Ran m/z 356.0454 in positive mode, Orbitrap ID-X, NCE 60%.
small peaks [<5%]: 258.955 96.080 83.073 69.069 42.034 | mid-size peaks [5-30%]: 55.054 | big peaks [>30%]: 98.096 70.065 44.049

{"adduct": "[M+H]+", "neutral_mass": "355.0378", "precursor_ion": "C16H16Cl2NO4+", "fragments": "98.096 C6H12N+, 70.065 C4H8N+, 55.054 C4H7+, 44.049 C2H6N+, 42.034 C2H4N+", "formula": "C16H15Cl2NO4", "rdbe": "9", "groups": "ester; tertiary amine; benzene ring; piperidine; aryl chloride", "smiles": "CN1CCC(OC(=O)c2cc3cc(Cl)cc(Cl)c3oc2=O)CC1"}
